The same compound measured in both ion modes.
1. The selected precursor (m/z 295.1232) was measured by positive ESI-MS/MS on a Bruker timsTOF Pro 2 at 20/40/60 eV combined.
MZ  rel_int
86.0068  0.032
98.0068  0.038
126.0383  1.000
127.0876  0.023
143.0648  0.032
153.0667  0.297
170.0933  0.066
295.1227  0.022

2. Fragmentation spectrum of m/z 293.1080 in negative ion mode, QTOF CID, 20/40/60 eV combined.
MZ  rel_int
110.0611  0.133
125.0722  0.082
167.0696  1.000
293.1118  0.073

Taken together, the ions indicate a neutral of 294.1159 from 295.1232 as [M+H]+, 294.1153 from 293.1080 as [M-H]-.
formula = C13H18N4O2S
fragments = from the [M-H]- precursor, 167.0696 C7H9N3O2-, 125.0722 C6H9N2O-, 110.0611 C6H8NO-
smiles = CC(C)c1cc(NC(=O)NC(C)(C)c2nccs2)no1
